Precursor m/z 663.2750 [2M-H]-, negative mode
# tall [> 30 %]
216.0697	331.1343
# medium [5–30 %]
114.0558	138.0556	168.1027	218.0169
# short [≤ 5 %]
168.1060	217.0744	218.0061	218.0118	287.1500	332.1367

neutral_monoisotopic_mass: 332.1406
Which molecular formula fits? C14H24N2O5S
Key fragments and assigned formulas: 216.0697 C9H14NO3S-, 138.0556 C7H8NO2-, 114.0558 C5H8NO2-
Which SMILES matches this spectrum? CC1CCC(NS(=O)(=O)CC(=O)N2CCCC2C(=O)O)CC1
Instrument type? Bruker timsTOF Pro 2
Collision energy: 20/40/60 eV combined
CCS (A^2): 245.8
